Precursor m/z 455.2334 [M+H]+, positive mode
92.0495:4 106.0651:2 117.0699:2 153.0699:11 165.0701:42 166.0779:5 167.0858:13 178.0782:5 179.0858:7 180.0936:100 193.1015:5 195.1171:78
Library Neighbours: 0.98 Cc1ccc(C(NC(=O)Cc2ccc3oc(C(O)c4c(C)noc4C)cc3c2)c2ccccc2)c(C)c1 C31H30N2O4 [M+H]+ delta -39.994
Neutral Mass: 454.2256
Candidate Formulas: C29H30N2O3 (+1.1 ppm), C21H31F5N2O3 (+1.4 ppm), C21H40ClO6P (+2.2 ppm), C21H34F4N2O2S (-3.5 ppm); 75 CHNOPSFCl formulas within 5 ppm
Formula: C29H30N2O3
Fragments: 195.1171 C15H15+, 193.1015 C15H13+, 180.0936 C14H12+, 179.0858 C14H11+, 178.0782 C14H10+
Smiles: Cc1ccc(C(NC(=O)Cc2ccc(OCc3c(C)noc3C)cc2)c2ccccc2)c(C)c1
Instrument: Orbitrap ID-X
Collision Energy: NCE 60
